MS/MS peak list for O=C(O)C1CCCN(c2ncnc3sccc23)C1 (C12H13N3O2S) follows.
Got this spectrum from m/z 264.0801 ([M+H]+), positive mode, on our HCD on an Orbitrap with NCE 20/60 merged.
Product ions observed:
Abundant [>30%]:
264.080 [C12H14N3O2S+]
Less abundant [5-30%]:
164.028 [C7H6N3S+], 137.017 [C6H5N2S+], 67.054 [C5H7+]
Low abundance [<5%]:
153.012, 218.075 [C11H12N3S+], 152.028 [C6H6N3S+], 136.009 [C6H4N2S+]
